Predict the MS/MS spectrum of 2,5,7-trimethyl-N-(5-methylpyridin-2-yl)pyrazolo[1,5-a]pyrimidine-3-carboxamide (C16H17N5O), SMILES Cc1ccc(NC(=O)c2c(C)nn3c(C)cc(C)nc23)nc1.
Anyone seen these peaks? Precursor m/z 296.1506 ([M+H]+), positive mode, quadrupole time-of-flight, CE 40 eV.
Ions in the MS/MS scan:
intense	188.083
moderate	133.076	160.088
faint	107.061
